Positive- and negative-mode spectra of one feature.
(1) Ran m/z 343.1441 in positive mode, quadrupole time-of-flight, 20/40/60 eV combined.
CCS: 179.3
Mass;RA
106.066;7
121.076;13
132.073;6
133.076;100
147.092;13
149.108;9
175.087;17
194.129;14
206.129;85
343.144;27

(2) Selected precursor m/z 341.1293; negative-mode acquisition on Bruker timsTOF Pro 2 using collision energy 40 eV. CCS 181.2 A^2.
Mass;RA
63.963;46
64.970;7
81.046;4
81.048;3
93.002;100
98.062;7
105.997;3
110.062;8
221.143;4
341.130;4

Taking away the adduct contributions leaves 342.1368 from 343.1441 as [M+H]+, 342.1366 from 341.1293 as [M-H]-.
- Candidate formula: C14H22N4O4S
- Assign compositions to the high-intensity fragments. from the [M-H]- precursor, 110.062 C6H8NO-; 98.062 C5H8NO-; 93.002 C2H5O2S-; 81.046 C4H5N2-; 63.963 O2S-
- Which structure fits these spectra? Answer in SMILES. CN1C(=O)CCC(CNS(=O)(=O)C2COC2)C1c1cnn(C)c1
- Substance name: N-{[(2S,3R)-1-methyl-2-(1-methyl-1H-pyrazol-4-yl)-6-oxopiperidin-3-yl]methyl}oxetane-3-sulfonamide
